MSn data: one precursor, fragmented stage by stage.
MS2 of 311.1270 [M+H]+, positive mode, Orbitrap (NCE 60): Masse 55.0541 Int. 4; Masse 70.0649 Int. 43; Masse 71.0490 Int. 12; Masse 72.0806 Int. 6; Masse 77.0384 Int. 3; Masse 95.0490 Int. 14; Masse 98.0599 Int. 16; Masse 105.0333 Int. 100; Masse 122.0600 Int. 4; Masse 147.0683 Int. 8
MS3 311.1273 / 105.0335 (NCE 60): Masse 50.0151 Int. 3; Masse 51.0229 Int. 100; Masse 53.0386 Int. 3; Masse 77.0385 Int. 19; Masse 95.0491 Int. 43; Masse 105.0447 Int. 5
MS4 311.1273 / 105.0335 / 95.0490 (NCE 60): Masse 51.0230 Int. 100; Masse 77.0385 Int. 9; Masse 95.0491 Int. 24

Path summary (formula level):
C14H20ClN4O2+, minus C7H15ClN4O gives C7H5O+
Chemical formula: C14H19ClN4O2
Canonical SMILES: NC(=O)C(CCCN=C(N)CCl)NC(=O)c1ccccc1
Which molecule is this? Cl-amidine
